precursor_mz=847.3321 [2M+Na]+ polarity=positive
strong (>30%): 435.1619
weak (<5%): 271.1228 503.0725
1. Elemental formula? C22H22F2N4O2
2. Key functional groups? amide; tertiary amine; benzene ring; piperidine; aryl fluoride
3. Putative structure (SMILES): O=C(CCN1CCCC(c2nc(-c3ccc(F)cc3)no2)C1)Nc1cccc(F)c1
4. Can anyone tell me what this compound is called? N-(3-fluorophenyl)-3-{3-[3-(4-fluorophenyl)-1,2,4-oxadiazol-5-yl]piperidin-1-yl}propanamide
5. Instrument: Bruker timsTOF Pro 2
6. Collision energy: stepped 20/40/60 eV
7. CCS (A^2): 268.3
